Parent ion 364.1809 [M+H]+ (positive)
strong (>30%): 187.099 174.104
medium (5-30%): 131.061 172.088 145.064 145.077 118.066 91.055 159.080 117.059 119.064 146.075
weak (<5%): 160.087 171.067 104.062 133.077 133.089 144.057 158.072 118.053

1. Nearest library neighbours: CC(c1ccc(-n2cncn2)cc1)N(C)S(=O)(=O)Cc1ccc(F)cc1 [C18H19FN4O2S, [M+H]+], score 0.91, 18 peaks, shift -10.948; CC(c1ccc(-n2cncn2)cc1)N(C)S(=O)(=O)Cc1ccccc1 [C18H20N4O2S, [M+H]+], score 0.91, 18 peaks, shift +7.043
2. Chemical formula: C17H25N5O2S
3. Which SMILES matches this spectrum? C1CCCCN(S(=O)(=O)N(C)C(C)c2ccc(-n3cncn3)cc2)C1
4. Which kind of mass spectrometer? Bruker timsTOF Pro 2
5. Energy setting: 60 eV
6. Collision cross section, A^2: 197.7
